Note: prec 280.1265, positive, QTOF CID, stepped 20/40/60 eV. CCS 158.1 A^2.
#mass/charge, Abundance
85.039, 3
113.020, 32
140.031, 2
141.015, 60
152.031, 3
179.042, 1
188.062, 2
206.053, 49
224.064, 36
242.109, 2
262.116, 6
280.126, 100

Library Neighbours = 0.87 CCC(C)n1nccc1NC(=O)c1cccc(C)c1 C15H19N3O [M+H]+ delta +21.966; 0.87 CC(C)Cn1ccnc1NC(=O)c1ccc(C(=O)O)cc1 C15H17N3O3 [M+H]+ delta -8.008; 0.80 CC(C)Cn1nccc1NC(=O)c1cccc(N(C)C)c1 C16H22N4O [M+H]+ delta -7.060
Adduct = [M+H]+
Formula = C14H15F2N3O
Precursor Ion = C14H16F2N3O+
Fragments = 262.116 C14H14F2N3+, 224.064 C10H8F2N3O+, 206.053 C10H6F2N3+, 141.015 C7H3F2O+, 113.020 C6H3F2+
Groups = amide; benzene ring; imidazole; aryl fluoride
Smiles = CC(C)Cn1ccnc1NC(=O)c1cc(F)ccc1F
